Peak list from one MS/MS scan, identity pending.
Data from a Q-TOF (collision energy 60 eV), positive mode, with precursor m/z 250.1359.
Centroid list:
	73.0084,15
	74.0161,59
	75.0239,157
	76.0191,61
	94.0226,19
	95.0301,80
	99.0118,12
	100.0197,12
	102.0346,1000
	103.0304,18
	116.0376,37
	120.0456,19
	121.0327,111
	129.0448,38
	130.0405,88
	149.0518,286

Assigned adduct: [M+H]+. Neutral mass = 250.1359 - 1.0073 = 249.1286 Da.
How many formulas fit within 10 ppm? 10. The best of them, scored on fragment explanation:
C10H17F2N3O2 -1.0 ppm, 88%
C11H21FNO2P -3.1 ppm, 76%
C13H16FN3O +3.5 ppm, 100%
C12H21ClFNO -3.8 ppm, 87%
C6H13F2N9 +9.7 ppm, 87%
The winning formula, C13H16FN3O, shows a +3.5 ppm deviation and RDBE 7.
Taking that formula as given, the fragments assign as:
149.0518 C8H6FN2+, loss of C5H11NO
129.0448 C8H5N2+, loss of C5H12FNO
121.0327 C7H4FN+, loss of C6H13N2O
95.0301 C6H4F+, loss of C7H13N3O
Likely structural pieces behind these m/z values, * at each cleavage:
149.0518 *CNc1ccc(C#N)cc1F
129.0448 *CNc1ccc(C#N)cc1*
121.0327 *c1ccc(C#N)cc1F
95.0301 *c1ccc(*)c(F)c1
Pretty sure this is N-(butan-2-yl)-2-[(4-cyano-2-fluorophenyl)amino]acetamide, C13H16FN3O, SMILES CCC(C)NC(=O)CNc1ccc(C#N)cc1F.
